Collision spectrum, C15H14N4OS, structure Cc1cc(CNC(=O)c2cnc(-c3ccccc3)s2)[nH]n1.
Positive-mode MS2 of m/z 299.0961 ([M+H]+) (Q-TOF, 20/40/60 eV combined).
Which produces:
dominant, > 30 % | 95.0607 [C5H7N2+], 160.0221 [C9H6NS+], 188.0171 [C10H6NOS+], 205.0436 [C10H9N2OS+]
intermediate, 5–30 % | 116.0498, 133.0108, 162.0377 [C9H8NS+], 299.0971 [C15H15N4OS+]
